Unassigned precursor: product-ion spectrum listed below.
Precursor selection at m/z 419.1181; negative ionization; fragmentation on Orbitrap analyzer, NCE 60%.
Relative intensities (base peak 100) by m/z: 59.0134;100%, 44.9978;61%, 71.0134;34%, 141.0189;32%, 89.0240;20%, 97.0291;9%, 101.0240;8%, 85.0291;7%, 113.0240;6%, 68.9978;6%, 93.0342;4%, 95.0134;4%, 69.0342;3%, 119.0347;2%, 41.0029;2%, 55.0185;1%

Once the [M+HCOO]- adduct is accounted for, M = 419.1181 - 44.9982 = 374.1199 Da.
The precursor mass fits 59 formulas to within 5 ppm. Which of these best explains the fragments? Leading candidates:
C13H14N10O4 -0.1 ppm, 100%
C14H21F3O8 +2.8 ppm, 100%
C20H22O5S +2.9 ppm, 100%
C16H22O10 -3.7 ppm, 100%
Parsimony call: C16H22O10 (-3.7 ppm, RDBE 6) beats C13H14N10O4, which covers the fragments equally but needs more heteroatom kinds.
What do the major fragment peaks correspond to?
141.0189 C6H5O4-, loss of C11H18O8
101.0240 C4H5O3-, loss of C13H18O9
97.0291 C5H5O2-, loss of C12H18O10
89.0240 C3H5O3-, loss of C14H18O9
71.0134 C3H3O2-, loss of C14H20O10
59.0134 C2H3O2-, loss of C15H20O10; acetate or sugar cross-ring ion
44.9978 CHO2-, loss of C16H22O10
Substructure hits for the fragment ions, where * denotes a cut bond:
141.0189 *OC=C1C(=O)OCCC1(*)O
101.0240 *C(O)C(O)C(*)CO
71.0134 *CCOC(*)=O
Matched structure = Swertiamarin, C16H22O10, C=CC1C(OC2OC(CO)C(O)C(O)C2O)OC=C2C(=O)OCCC21O
What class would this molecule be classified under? Carbohydrates and carbohydrate conjugates
